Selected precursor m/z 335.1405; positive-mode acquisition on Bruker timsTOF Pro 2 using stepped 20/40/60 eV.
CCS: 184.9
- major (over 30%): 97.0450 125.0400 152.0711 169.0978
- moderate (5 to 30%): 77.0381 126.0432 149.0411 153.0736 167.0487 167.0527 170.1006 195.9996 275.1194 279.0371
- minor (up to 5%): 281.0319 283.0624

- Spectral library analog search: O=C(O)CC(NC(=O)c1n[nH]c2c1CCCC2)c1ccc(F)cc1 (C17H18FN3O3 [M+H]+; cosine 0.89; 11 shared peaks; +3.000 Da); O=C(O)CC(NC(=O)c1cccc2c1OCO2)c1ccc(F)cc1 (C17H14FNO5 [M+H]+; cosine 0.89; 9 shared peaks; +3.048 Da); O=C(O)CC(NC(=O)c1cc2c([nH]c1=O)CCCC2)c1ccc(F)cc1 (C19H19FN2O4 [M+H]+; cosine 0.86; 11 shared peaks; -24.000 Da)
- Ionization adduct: [M+H]+
- Candidate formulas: C17H19FN2O4 (+1.0 ppm), C15H24FO5P (-3.9 ppm), C12H19F5N2O3 (+4.9 ppm), C10H16F2N8O3 (+5.6 ppm), C10H24F2N4O2S2 (+7.0 ppm); 64 CHNOPSFCl formulas within 10 ppm
- So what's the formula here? C17H19FN2O4
- Precursor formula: C17H20FN2O4+
- Top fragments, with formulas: 275.1194 C15H16FN2O2+; 152.0711 C8H10NO2+; 149.0411 C9H6FO+; 97.0450 C6H6F+; 77.0381 C6H5+
- Elucidated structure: c1(C(CC(=O)O)NC(=O)c2cc(C(C)(C)C)on2)ccc(F)cc1
